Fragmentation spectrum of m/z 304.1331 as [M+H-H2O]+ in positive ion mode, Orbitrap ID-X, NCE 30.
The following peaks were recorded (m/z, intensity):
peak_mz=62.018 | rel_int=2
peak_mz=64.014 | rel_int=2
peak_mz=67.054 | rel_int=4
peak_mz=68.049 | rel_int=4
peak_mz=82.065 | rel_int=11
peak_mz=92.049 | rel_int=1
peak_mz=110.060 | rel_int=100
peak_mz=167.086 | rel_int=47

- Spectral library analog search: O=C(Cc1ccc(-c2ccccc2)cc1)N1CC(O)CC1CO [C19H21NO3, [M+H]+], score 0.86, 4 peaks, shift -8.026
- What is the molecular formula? C20H19NO3
- Groups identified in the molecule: amide; alcohol; benzene ring; furan
- SMILES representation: O=C(Cc1ccc(-c2ccccc2)cc1)NCC(O)c1ccoc1
